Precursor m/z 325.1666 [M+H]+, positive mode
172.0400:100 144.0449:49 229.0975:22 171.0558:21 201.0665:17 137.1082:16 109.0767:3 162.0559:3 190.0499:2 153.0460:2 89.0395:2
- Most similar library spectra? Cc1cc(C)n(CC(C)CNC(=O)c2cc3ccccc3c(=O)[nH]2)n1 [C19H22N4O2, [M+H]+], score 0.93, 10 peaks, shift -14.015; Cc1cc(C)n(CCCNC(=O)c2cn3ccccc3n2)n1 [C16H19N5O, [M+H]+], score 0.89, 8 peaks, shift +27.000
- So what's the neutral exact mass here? 324.1586
- Composition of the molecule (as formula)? C18H20N4O2
- Assign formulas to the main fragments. 229.0975 C13H13N2O2+; 172.0400 C10H6NO2+; 144.0449 C9H6NO+
- In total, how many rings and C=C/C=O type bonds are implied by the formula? 11
- Enter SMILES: Cc1cc(C)n(CCCNC(=O)c2cc3ccccc3c(=O)[nH]2)n1
- Instrument: Bruker timsTOF Pro 2
- CE: 40 eV
- Collision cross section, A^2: 181.0
